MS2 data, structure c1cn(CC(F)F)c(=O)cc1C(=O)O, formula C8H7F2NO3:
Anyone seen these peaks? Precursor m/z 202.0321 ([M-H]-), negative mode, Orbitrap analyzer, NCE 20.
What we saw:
strong (>30%): 118.0298 158.0421
medium (5-30%): 94.0298 138.0360 202.0319
weak (<5%): 61.0095 162.0195
